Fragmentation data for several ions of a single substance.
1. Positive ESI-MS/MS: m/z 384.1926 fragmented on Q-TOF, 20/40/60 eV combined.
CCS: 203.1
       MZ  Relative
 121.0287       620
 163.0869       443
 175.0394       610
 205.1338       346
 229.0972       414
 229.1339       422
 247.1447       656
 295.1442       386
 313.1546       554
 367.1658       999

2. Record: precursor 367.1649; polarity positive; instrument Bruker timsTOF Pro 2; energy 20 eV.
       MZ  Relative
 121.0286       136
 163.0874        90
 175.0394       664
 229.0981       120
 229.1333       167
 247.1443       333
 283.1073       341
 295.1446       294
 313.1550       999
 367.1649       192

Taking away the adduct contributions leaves 383.1853 from 384.1926 as [M+H]+; 383.1842 from 367.1649 as [M+H-NH3]+.
FORMULA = C21H25N3O4
FRAGMENTS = from the [M+H]+ precursor, 367.1658 C21H23N2O4+; 313.1546 C18H21N2O3+; 247.1447 C14H19N2O2+; 175.0394 C10H7O3+; 121.0287 C7H5O2+
SMILES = NC(=O)c1ccccc1OCCC(=O)Nc1ccc(NC2CCOCC2)cc1
